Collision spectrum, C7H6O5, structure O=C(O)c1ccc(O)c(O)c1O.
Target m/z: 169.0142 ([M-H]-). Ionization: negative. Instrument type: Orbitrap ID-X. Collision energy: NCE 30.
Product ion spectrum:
(69.034 | 0.06);(81.034 | 0.05) C5H5O-;(95.014 | 0.06) C5H3O2-;(97.029 | 0.06) C5H5O2-;(107.014 | 0.36) C6H3O2-;(123.009 | 0.32) C6H3O3-;(125.024 | 0.35) C6H5O3-;(151.003 | 1.00) C7H3O4-;(169.014 | 0.41) C7H5O5-
